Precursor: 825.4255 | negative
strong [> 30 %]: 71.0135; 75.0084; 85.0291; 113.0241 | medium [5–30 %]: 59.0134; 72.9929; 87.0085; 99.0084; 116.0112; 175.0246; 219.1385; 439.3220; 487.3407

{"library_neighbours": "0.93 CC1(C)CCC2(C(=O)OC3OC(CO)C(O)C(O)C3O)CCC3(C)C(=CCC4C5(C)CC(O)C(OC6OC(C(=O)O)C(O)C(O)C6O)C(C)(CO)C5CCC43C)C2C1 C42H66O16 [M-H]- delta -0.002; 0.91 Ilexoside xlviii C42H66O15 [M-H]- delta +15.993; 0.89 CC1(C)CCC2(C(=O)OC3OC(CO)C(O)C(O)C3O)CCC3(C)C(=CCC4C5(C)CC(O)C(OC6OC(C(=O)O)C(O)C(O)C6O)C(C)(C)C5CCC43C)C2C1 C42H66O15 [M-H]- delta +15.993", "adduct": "[M-H]-", "neutral_mass": "826.4351", "formula": "C42H66O16", "rdbe": "10", "class": "Terpene glycosides", "smiles": "OC1C(O)C(CO)OC(OC(=O)C23CCC(C)(C)CC2C2=CCC4C5(C)CCC(OC6OC(C(=O)O)C(O)C(O)C6O)C(CO)(CO)C5CCC4(C)C2(C)CC3)C1O", "instrument": "Orbitrap ID-X", "collision_energy": "NCE 45"}
